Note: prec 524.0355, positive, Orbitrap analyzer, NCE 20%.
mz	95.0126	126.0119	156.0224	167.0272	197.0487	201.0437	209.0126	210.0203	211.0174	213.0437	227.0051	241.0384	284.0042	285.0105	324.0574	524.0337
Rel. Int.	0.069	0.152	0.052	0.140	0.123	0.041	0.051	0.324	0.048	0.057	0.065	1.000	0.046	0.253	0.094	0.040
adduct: [M+H]+
formula: C19H17N5O7S3
name: Ceftiofur
smiles: CON=C(C(=O)NC1C(=O)N2C(C(=O)O)=C(CSC(=O)c3ccco3)CSC12)c1csc(N)n1
